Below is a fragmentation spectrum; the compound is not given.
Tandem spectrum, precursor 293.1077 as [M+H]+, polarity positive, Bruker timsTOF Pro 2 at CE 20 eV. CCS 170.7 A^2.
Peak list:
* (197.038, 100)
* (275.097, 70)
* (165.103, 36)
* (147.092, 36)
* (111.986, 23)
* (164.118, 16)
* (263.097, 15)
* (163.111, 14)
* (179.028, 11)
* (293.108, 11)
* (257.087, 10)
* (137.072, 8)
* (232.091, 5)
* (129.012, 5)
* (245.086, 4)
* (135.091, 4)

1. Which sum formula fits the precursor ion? C13H17N4O2S+
2. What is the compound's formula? C13H16N4O2S
3. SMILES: O=C(NC1CCOC1c1cnn(CC)c1)c1cscn1
